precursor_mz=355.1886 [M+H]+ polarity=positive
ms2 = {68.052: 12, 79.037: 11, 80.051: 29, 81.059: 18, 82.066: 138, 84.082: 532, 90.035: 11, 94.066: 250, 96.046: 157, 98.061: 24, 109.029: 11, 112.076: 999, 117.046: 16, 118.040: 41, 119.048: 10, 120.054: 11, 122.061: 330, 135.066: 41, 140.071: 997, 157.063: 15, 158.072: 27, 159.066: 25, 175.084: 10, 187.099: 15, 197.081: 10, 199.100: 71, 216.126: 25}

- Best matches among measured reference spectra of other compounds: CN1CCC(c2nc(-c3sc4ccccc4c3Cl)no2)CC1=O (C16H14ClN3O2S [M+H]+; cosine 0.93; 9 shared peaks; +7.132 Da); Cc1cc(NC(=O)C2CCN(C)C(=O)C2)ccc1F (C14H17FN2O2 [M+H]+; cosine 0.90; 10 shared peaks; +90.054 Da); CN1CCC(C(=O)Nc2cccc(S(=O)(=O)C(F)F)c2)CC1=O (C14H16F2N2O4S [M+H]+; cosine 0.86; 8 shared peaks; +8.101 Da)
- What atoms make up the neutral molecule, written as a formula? C18H22N6O2
- Fragmentation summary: 140.071 C7H10NO2+, 135.066 C6H7N4+, 122.061 C7H8NO+, 112.076 C6H10NO+, 96.046 C5H6NO+, 94.066 C6H8N+, 84.082 C5H10N+, 82.066 C5H8N+
- Please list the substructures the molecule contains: amide, lactam, nitrile, piperazine, pyrrolidine, pyrimidine
- Structure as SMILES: Cc1nc(C#N)cc(N2CC3CC2CN3C(=O)CC2CCN(C)C2=O)n1
- MS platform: Bruker timsTOF Pro 2
- Energy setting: 60 eV
- Collision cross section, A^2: 194.2
